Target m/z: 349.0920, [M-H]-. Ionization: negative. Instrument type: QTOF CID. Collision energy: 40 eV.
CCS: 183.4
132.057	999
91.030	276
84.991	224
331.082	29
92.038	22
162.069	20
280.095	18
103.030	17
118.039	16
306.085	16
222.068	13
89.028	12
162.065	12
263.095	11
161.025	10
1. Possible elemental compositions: C16H13F3N4O2 (+0.6 ppm), C14H24ClN2O2PS (+2.3 ppm), C10H15F5N4O4 (-5.9 ppm), C15H21Cl2FN2O2 (+8.2 ppm); 108 CHNOPSFCl formulas within 10 ppm
2. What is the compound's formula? C16H13F3N4O2
3. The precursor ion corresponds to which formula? C16H12F3N4O2-
4. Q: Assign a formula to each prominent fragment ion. 132.057 C7H6N3-; 84.991 CF3O-
5. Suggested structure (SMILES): Cc1nnc2ccc(C(=O)NCc3ccc(OC(F)(F)F)cc3)cn12
6. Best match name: 3-methyl-N-{[4-(trifluoromethoxy)phenyl]methyl}-[1,2,4]triazolo[4,3-a]pyridine-6-carboxamide
